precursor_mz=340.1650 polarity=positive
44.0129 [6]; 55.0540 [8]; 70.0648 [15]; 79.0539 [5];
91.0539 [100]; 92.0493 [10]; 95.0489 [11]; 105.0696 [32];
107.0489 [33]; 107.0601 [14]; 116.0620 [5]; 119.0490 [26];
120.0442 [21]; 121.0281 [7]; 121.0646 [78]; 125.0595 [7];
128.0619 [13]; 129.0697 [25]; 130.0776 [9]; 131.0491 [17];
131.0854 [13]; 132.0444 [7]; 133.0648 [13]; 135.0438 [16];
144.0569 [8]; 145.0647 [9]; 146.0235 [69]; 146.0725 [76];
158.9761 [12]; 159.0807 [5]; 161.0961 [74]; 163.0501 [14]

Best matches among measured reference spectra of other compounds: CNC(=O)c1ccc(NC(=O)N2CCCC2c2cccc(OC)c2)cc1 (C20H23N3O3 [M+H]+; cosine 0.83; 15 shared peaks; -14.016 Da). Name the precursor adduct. [M+H]+. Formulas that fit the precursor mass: C15H25F3NO2P (+0.7 ppm), C11H22F5N3O3 (-1.2 ppm), C13H22N7O2P (+1.4 ppm), C19H21N3O3 (-1.7 ppm); 23 CHNOPSFCl formulas within 5 ppm. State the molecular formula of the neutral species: C19H21N3O3. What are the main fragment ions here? 161.0961 C11H13O+, 146.0725 C10H10O+, 146.0235 C8H4NO2+, 121.0646 C8H9O+, 91.0539 C7H7+. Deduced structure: COc1ccc(C2CCN(C(=O)Nc3ccc(C(N)=O)cc3)C2)cc1. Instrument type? Orbitrap ID-X. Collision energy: NCE 60%.
